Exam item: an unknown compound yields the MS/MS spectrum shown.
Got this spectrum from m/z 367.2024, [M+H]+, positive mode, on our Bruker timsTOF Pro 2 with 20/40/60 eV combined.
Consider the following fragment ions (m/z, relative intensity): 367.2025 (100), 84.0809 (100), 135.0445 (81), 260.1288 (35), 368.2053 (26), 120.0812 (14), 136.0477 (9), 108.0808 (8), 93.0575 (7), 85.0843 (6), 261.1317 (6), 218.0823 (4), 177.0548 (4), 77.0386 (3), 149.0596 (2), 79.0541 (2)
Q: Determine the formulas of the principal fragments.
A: 260.1288 C15H18NO3+; 218.0823 C12H12NO3+; 177.0548 C10H9O3+; 135.0445 C8H7O2+; 120.0812 C8H10N+; 108.0808 C7H10N+; 93.0575 C6H7N+; 84.0809 C5H10N+
Q: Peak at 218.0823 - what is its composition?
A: C12H12NO3+
Q: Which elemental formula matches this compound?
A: C22H26N2O3
Q: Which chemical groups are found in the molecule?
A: amide; aniline nitrogen; benzene ring; piperidine
Q: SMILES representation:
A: CN(c1ccccc1)C1CCN(C(=O)CCc2ccc3c(c2)OCO3)CC1
